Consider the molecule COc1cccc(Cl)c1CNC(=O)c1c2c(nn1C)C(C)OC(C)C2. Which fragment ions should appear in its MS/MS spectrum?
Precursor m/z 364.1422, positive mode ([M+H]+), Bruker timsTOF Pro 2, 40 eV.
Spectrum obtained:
mz,intensity,formula
91.0546,6,C7H7+
95.0617,5,C5H7N2+
121.0771,7,
123.0925,12,C7H11N2+
125.0160,52,C7H6Cl+
127.0315,18,C7H8Cl+
149.0719,10,
155.0266,100,C8H8ClO+
167.1186,4,C9H15N2O+
193.0979,2,C10H13N2O2+
320.1164,3,C16H19ClN3O2+
364.1429,10,C18H23ClN3O3+
Collision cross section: 187.4
